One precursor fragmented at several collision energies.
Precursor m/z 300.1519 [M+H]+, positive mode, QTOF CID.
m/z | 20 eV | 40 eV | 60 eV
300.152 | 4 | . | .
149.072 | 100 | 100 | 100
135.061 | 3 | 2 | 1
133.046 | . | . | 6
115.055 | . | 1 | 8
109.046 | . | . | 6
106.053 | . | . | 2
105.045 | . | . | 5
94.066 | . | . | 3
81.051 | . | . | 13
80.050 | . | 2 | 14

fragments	149.072 C8H9N2O+
formula	C17H18FN3O
smiles	Cn1nc(C(=O)NC2CC2c2cccc(F)c2)cc1C1CC1
name	5-cyclopropyl-N-[(1R,2S)-2-(3-fluorophenyl)cyclopropyl]-1-methyl-1H-pyrazole-3-carboxamide
